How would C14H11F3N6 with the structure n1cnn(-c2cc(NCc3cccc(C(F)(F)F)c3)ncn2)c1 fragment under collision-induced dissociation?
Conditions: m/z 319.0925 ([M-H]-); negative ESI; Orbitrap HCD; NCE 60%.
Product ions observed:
**tall, above 30% of base peak** 68.025 [C2H2N3-] / 145.026
**medium, 5-30%** 64.006 / 65.014 / 90.009 [C4N3-] / 92.025 [C4H2N3-] / 105.033 / 119.036 / 133.039 / 146.046 [C6H4N5-] / 159.042 [C6H3N6-] / 292.081
**short, below 5%** 66.009 [C2N3-] / 93.020 / 106.028 / 263.054
